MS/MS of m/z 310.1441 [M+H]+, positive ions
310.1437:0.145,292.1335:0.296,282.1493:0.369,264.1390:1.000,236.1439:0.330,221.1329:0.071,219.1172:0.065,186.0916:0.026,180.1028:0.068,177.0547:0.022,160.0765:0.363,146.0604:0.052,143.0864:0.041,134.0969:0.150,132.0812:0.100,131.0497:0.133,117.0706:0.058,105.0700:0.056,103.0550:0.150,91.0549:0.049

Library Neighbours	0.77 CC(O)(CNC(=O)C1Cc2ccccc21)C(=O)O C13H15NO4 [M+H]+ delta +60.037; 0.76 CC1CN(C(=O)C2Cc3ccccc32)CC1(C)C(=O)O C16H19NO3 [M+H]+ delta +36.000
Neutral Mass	309.1365
Formula	C19H19NO3
Fragments	292.1335 C19H18NO2+, 282.1493 C18H20NO2+, 264.1390 C18H18NO+, 236.1439 C17H18N+, 160.0765 C10H10NO+, 134.0969 C9H12N+, 131.0497 C9H7O+, 103.0550 C8H7+
Groups	carboxylic acid, amide, benzene ring
Smiles	CC(CNC(=O)C1Cc2ccccc21)(C(=O)O)c1ccccc1
Instrument	Bruker timsTOF Pro 2
Collision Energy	20 eV
Ccs	168.4
